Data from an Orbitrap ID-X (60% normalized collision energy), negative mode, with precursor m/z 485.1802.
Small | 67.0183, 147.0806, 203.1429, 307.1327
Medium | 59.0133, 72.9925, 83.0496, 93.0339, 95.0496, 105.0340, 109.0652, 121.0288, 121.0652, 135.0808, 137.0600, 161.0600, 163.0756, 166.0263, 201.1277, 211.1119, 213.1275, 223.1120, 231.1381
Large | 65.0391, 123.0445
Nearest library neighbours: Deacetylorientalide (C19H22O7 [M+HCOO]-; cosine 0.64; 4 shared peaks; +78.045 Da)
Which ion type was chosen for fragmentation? [M-H]-
Formula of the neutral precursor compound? C26H30O9
Formula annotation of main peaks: 163.0756 C10H11O2-; 123.0445 C7H7O2-; 105.0340 C7H5O-; 95.0496 C6H7O-; 65.0391 C5H5-
From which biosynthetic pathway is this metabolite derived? Terpenoids; Triterpenoids; Limonoids
Report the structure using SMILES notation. CC12CCC3C45COC(=O)CC4OC(C)(C)C5C(=O)C(O)C3(C)C13OC3C(=O)OC2c1ccoc1
What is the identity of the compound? Rutaevin
